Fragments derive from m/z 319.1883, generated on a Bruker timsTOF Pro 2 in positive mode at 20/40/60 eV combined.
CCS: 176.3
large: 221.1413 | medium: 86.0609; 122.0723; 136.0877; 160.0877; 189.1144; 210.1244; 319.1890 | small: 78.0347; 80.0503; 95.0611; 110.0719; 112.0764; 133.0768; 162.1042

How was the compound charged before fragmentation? [M+H]+
Possible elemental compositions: C15H22N6O2 (+1.9 ppm), C10H22F4N6O (+6.0 ppm), C19H26O4 (-6.6 ppm); 24 CHNOPSFCl formulas within 10 ppm
So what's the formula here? C15H22N6O2
Looking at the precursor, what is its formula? C15H23N6O2+
Which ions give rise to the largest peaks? 221.1413 C11H17N4O+, 210.1244 C10H16N3O2+, 136.0877 C7H10N3+
Functional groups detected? methoxy; tertiary amine; pyrrolidine
Report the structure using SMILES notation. CCc1nc(CN2CC(OC)CC2c2nc(C3CC3)n[nH]2)no1
Compound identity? 3-{[(2S,4R)-2-(3-cyclopropyl-1H-1,2,4-triazol-5-yl)-4-methoxypyrrolidin-1-yl]methyl}-5-ethyl-1,2,4-oxadiazole
